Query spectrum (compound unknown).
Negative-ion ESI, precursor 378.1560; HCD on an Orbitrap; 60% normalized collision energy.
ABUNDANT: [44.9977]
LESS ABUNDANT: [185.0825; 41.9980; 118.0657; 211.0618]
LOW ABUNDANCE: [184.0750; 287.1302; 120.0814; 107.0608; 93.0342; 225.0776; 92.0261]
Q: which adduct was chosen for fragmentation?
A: [M+HCOO]-
Q: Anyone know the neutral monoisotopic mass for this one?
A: 333.1590
Q: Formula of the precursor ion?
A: C20H20N5O3-
Q: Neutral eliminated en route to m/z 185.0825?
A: C10H11NO3
Q: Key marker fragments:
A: 41.9980 = cyanate
Q: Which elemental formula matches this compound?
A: C19H19N5O
Q: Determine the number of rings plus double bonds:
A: 13
Q: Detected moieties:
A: amide, aniline nitrogen, benzene ring, pyridine, pyrimidine
Q: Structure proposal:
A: Cc1cncc(CCC(=O)Nc2ccc(Nc3ncccn3)cc2)c1
